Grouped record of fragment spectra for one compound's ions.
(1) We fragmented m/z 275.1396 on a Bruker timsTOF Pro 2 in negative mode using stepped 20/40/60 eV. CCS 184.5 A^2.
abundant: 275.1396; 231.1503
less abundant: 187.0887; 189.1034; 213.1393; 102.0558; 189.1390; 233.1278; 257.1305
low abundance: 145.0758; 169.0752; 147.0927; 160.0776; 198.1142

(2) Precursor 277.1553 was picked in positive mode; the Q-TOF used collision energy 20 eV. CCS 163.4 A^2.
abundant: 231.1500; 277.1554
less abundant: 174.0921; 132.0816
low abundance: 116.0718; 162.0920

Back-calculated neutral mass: 276.1469 from 275.1396 as [M-H]-; 276.1480 from 277.1553 as [M+H]+.
- Assigned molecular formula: C15H20N2O3
- Major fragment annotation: from the [M-H]- precursor, 231.1503 C14H19N2O-; 213.1393 C14H17N2-; 189.1034 C11H13N2O-; 187.0887 C11H11N2O-; 102.0558 C4H8NO2-
- Elucidated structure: C1c2cccc(NC(C)=O)c2CCN1C(CC)C(=O)O
